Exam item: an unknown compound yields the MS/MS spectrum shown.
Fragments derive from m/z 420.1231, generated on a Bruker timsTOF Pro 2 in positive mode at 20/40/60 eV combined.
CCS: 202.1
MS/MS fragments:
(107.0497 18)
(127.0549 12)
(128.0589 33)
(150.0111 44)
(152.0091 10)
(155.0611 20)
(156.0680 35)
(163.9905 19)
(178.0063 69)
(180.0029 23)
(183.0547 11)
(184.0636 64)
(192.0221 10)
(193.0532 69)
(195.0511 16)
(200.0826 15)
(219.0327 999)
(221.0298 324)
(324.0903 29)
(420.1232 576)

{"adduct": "[M+H]+", "formula": "C22H18ClN5O2", "smiles": "Cc1cc(Oc2ncccn2)ccc1NC(=O)c1cn(C)nc1-c1ccccc1Cl", "name": "3-(2-chlorophenyl)-1-methyl-N-[2-methyl-4-(pyrimidin-2-yloxy)phenyl]-1H-pyrazole-4-carboxamide"}
